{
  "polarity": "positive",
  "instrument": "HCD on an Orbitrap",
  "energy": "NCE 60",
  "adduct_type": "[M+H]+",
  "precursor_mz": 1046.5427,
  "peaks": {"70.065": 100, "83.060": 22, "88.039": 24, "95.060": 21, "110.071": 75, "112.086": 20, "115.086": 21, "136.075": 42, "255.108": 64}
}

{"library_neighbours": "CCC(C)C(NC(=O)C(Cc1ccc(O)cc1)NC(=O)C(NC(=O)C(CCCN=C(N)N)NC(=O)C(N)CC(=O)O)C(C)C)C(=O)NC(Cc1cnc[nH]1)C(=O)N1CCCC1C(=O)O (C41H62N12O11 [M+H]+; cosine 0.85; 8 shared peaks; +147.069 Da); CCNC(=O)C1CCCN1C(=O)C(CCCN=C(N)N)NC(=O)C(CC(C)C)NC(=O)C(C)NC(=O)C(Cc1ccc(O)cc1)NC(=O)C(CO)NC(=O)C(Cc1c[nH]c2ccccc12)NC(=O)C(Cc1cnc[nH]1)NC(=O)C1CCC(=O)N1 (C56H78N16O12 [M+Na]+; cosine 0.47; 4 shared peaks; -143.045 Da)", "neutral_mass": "1045.5345", "formula": "C50H71N13O12", "precursor_ion": "C50H72N13O12+", "diagnostic_ions": "136.075 = tyrosine immonium; 110.071 = histidine immonium; 70.065 = pyrrolinium (proline/pyrrolidine immonium)", "class": "Carboxylic acids and derivatives / Amino acids, peptides, and analogues", "smiles": "CCC(C)C(NC(=O)C(Cc1ccc(O)cc1)NC(=O)C(NC(=O)C(CCCN=C(N)N)NC(=O)C(N)CC(=O)O)C(C)C)C(=O)NC(Cc1cnc[nH]1)C(=O)N1CCCC1C(=O)NC(Cc1ccccc1)C(=O)O", "name": "Angiotensin ii"}
